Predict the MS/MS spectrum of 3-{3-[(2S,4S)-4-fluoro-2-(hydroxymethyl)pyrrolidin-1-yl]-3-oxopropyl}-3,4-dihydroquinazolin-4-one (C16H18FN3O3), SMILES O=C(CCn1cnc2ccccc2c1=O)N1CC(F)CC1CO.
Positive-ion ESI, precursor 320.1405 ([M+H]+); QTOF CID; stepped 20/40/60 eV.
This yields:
320.141	37
201.067	100
174.093	69
156.083	39
147.056	89
120.082	14
102.072	21
82.029	7
CCS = 166.6
